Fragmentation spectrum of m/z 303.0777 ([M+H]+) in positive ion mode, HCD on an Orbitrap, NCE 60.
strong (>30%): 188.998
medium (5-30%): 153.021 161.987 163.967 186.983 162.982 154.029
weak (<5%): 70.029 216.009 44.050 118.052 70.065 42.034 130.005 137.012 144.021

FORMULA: C12H16Cl2N4O
SMILES: N1(c2ncc(Cl)cc2Cl)CCN(C(=O)NCC)CC1
